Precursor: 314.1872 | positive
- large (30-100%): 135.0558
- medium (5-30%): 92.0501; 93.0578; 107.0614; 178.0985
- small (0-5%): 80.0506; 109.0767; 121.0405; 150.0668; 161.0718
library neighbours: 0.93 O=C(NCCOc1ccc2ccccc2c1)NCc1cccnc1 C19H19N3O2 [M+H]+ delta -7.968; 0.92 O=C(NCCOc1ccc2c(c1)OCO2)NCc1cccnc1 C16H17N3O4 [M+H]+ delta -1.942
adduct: [M+H]+
formula: C18H23N3O2
smiles: CC(C)c1ccccc1OCCNC(=O)NCc1cccnc1
instrument: Bruker timsTOF Pro 2
collision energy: 40 eV
ccs: 169.3
